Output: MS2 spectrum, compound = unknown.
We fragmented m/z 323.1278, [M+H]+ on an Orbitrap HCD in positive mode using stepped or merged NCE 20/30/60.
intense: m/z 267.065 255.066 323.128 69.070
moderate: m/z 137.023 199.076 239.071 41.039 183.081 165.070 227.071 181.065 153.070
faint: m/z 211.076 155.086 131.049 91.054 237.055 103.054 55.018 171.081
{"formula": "C20H18O4", "class": "Phenylpropanoids and polyketides > Isoflavonoids > Isoflav-2-enes", "groups": "phenol; benzene ring; prenyl", "name": "Neobavaisoflavone", "smiles": "CC(C)=CCc1cc(-c2coc3cc(O)ccc3c2=O)ccc1O"}
